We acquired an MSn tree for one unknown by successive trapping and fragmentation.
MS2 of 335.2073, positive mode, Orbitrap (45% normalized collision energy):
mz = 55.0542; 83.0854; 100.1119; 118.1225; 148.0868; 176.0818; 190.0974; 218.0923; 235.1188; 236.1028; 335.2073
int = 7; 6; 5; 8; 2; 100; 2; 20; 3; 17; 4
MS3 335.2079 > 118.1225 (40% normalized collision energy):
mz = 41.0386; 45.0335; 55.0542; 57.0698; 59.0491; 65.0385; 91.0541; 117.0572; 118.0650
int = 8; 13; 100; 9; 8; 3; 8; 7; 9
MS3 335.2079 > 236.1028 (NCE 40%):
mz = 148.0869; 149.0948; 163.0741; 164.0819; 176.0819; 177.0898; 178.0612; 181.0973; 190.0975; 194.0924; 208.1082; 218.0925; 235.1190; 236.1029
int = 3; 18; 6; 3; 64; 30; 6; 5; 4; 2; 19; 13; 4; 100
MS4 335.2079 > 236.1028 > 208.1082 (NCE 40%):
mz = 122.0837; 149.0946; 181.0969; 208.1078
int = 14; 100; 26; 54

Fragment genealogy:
C17H27N4O3+ -(C11H11N3O2)-> C6H16NO+
{"adduct": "[M+H]+", "formula": "C17H26N4O3", "smiles": "CCC(C)C(CO)NC(=O)CCc1c(C)nc2cc(=O)[nH]n2c1C"}
